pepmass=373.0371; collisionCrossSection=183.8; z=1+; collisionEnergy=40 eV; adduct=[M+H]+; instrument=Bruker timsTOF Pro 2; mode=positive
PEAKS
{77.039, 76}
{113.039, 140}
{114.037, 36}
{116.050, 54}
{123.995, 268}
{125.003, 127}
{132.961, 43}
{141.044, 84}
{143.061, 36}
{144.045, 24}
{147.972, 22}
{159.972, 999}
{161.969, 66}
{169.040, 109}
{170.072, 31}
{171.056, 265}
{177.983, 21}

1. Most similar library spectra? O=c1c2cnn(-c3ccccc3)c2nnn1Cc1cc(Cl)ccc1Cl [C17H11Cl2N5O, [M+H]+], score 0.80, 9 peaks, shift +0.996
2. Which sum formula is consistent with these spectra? C16H10Cl2N6O
3. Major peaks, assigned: 159.972 C6H4Cl2N+; 123.995 C6H3ClN+; 77.039 C6H5+
4. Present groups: benzene ring; pyridine; pyrazole; aryl chloride
5. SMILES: O=c1c2cnn(-c3ccccc3)c2nnn1Cc1ncc(Cl)cc1Cl
